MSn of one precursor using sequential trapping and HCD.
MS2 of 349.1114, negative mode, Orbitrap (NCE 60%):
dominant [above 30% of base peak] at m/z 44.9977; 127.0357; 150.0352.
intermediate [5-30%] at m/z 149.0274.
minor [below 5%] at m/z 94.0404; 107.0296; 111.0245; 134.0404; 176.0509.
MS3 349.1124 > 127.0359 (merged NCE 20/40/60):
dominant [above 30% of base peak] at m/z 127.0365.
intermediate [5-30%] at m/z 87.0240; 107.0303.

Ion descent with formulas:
C16H15F2N4O3- -(C9H10N4O3)-> C7H5F2-
ADDUCT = [M+HCOO]-
FORMULA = C15H14F2N4O
SMILES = O=C(Cc1ccc(F)cc1F)NC1CN(c2cnccn2)C1
